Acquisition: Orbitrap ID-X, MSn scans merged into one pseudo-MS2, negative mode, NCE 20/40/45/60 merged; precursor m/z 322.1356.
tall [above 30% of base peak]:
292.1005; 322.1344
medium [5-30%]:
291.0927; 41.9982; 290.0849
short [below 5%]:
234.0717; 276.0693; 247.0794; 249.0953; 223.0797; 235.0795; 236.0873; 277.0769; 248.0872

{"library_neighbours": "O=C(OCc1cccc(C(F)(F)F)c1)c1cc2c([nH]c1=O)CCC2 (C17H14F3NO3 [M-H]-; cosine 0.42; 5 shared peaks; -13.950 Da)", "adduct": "[M-H]-", "formula": "C19H18FN3O", "name": "Rucaparib", "smiles": "CNCc1ccc(-c2[nH]c3cc(F)cc4c3c2CCNC4=O)cc1"}
